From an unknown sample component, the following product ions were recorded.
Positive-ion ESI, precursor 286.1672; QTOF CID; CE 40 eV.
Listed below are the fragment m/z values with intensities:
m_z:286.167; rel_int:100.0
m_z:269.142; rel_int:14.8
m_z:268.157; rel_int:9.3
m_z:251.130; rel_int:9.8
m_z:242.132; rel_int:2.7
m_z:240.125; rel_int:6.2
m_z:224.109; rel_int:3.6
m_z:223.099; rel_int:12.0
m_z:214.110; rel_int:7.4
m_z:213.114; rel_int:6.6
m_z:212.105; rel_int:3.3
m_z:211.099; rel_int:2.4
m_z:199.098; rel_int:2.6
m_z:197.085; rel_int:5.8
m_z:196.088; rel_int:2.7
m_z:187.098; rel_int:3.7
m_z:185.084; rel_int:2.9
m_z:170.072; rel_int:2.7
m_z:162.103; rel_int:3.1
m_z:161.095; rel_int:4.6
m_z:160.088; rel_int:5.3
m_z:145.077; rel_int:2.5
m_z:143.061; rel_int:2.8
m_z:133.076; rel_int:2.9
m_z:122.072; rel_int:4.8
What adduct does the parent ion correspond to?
[M+H]+
Identify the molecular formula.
C15H19N5O
SMILES:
Cc1cc(-c2cnc(N3CCCC(O)C3)nc2)cnc1N
